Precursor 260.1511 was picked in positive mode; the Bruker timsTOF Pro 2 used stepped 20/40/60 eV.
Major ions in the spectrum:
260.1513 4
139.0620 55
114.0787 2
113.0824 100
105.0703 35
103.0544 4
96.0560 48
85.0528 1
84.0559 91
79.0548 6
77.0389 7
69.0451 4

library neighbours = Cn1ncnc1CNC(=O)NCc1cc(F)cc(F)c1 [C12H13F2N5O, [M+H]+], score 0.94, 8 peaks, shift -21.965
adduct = [M+H]+
candidate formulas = C13H17N5O (+2.0 ppm), C7H19F2N5O3 (-6.8 ppm), C12H21NO5 (+7.1 ppm); 8 CHNOPSFCl formulas within 10 ppm
formula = C13H17N5O
fragments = 139.0620 C5H7N4O+, 113.0824 C4H9N4+, 105.0703 C8H9+, 96.0560 C4H6N3+, 84.0559 C3H6N3+
diagnostic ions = 77.0389 = phenyl
smiles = Cc1cccc(CNC(=O)NCc2nncn2C)c1
name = 3-[(4-methyl-4H-1,2,4-triazol-3-yl)methyl]-1-[(3-methylphenyl)methyl]urea
